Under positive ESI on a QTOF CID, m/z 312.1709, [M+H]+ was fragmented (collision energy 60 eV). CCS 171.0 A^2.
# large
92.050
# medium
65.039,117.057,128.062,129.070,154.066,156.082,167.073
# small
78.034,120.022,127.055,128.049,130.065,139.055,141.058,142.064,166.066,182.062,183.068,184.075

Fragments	183.068 C12H9NO+, 167.073 C12H9N+, 156.082 C11H10N+, 154.066 C11H8N+, 130.065 C9H8N+, 117.057 C8H7N+, 92.050 C6H6N+, 65.039 C5H5+
Formula	C18H21N3O2
Groups	amide, secondary amine, benzene ring, pyridine, piperazine
Smiles	CC1CN(C(=O)c2cccc(OCc3cccnc3)c2)CCN1
